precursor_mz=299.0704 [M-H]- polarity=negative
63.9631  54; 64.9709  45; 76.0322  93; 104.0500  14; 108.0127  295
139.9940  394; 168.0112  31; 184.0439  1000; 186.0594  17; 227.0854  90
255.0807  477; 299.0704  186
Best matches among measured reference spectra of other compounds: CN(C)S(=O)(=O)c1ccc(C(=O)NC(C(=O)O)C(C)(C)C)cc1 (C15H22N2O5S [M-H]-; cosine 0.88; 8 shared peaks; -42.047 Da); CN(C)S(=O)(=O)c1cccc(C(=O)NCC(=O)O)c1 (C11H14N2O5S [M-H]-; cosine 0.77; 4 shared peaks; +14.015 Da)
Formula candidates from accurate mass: C12H16N2O5S (-1.1 ppm), C20H12O3 (-3.2 ppm), C10H13ClF4N4 (+4.0 ppm), C8H10ClFN10 (+4.8 ppm), C21H10F2 (+8.7 ppm); 54 CHNOPSFCl formulas within 10 ppm
Provide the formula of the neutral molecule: C12H16N2O5S
Identify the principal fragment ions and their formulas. 255.0807 C11H15N2O3S-, 227.0854 C10H15N2O2S-, 184.0439 C8H10NO2S-, 139.9940 C6H4O2S-, 108.0127 C2H6NO2S-, 76.0322 C6H4-, 64.9709 HO2S-, 63.9631 O2S-
Suggested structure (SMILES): CC(NC(=O)c1ccc(S(=O)(=O)N(C)C)cc1)C(=O)O
Compound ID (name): 2-{[4-(dimethylsulfamoyl)phenyl]formamido}propanoic acid
Instrument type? Bruker timsTOF Pro 2
Collision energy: stepped 20/40/60 eV
Collision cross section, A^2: 175.2
